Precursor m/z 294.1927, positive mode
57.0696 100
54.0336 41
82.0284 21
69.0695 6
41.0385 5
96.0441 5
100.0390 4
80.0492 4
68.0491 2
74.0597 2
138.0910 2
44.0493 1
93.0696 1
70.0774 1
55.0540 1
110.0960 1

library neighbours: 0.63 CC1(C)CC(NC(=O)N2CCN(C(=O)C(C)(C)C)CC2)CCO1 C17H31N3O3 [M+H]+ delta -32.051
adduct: [M+H]+
formula: C14H23N5O2
diagnostic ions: 57.0696 = butyl cation
smiles: COCC(N)Cc1cn(Cc2coc(C(C)(C)C)n2)nn1
instrument: Orbitrap ID-X
collision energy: NCE 60
